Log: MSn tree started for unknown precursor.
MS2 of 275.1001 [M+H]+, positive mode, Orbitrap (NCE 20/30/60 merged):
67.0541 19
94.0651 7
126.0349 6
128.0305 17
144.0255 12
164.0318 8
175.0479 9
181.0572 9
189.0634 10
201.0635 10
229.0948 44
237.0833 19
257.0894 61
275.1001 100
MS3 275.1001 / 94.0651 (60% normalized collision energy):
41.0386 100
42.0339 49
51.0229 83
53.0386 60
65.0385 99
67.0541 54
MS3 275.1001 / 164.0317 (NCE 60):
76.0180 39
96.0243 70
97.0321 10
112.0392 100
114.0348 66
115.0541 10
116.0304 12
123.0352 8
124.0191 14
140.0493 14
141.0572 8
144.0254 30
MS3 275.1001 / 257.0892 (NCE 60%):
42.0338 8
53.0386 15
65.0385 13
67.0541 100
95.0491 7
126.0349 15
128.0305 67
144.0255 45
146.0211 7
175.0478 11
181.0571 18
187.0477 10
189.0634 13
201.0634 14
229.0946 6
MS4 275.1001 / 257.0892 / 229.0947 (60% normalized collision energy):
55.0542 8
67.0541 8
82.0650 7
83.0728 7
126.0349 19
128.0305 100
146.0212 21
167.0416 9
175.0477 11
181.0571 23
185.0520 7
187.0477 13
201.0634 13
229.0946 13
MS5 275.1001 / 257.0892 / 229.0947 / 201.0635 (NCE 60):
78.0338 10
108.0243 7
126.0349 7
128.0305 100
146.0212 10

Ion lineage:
C12H14F3N2O2+, minus C6H6F3NO2 gives C6H8N+
C12H14F3N2O2+, minus H2O gives C12H12F3N2O+, minus CO gives C11H12F3N2+, minus C2H4 gives C9H8F3N2+
1. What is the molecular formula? C12H13F3N2O2
2. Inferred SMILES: O=C(O)C1CCCN(c2ncccc2C(F)(F)F)C1
